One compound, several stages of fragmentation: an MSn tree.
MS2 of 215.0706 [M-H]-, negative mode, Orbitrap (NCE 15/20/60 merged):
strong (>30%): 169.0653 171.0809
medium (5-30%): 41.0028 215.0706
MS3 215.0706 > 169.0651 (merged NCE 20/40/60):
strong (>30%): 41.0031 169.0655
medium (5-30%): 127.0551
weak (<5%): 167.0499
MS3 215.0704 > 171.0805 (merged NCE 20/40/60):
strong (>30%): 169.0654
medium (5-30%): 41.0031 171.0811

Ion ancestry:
C13H11O3- -(CH2O2)-> C12H9O-
C13H11O3- -(CO2)-> C12H11O-
What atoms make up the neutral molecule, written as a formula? C13H12O3
Best-matching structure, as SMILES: CC(O)(C(=O)O)c1cccc2ccccc12
